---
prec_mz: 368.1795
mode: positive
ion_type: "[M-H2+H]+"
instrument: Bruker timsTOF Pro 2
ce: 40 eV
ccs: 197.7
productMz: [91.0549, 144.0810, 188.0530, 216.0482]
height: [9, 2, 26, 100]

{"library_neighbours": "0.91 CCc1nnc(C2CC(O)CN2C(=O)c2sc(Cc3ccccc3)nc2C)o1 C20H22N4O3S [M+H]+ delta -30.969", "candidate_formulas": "C21H27N3OS (+1.1 ppm), C11H25F2N9OS (+2.1 ppm), C12H26F2N7O2P (+6.8 ppm), C18H31N3OS2 (-8.1 ppm); 50 CHNOPSFCl formulas within 10 ppm", "formula": "C21H27N3OS", "smiles": "Cc1nc(Cc2ccccc2)sc1C(=O)N1CCC2(CCCN2C)CC1"}
